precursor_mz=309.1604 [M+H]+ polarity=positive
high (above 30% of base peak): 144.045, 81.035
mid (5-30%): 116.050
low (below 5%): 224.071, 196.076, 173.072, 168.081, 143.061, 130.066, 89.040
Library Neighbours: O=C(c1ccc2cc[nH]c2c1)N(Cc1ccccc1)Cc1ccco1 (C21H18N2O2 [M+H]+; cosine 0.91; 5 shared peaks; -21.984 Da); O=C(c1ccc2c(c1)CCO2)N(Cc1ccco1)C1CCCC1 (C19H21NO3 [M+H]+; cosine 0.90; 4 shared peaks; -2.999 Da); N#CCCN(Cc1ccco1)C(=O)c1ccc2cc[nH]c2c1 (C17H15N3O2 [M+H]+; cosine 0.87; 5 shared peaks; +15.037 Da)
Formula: C19H20N2O2
Precursor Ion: C19H21N2O2+
Name: N-cyclopentyl-N-[(furan-2-yl)methyl]-1H-indole-6-carboxamide
Smiles: C(c1ccco1)N(C(=O)c1ccc2cc[nH]c2c1)C1CCCC1
Instrument: Bruker timsTOF Pro 2
Collision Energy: 40 eV
Ccs: 174.1
